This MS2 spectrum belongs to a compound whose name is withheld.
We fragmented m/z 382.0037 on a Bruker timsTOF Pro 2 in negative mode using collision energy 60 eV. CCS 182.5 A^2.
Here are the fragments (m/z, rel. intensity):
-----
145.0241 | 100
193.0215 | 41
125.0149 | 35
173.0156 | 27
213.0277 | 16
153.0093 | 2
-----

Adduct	[M-H]-
Neutral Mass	383.0107
Precursor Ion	C16H8ClF3N3OS-
Formula	C16H9ClF3N3OS
Groups	amide, benzene ring, trifluoromethyl, aryl chloride
Smiles	c1(-c2nsc(NC(=O)c3ccccc3C(F)(F)F)n2)ccccc1Cl
Name	N-[3-(2-chlorophenyl)-1,2,4-thiadiazol-5-yl]-2-(trifluoromethyl)benzamide
